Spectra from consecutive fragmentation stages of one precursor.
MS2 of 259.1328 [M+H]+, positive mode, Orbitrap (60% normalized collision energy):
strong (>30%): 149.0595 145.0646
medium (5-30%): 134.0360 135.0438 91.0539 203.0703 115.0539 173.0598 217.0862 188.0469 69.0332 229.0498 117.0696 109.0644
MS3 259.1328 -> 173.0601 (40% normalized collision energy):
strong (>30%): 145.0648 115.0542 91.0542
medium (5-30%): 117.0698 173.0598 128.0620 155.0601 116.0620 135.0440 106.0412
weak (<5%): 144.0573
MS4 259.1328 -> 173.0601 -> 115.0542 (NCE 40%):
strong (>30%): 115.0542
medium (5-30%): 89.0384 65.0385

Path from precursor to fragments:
C16H19O3+ -(C5H10O)-> C11H9O2+ -(C2H2O2)-> C9H7+
1. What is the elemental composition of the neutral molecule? C16H18O3
2. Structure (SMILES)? O(C)c1oc2cccc(C)c2c(=O)c1C(C)(C)C=C
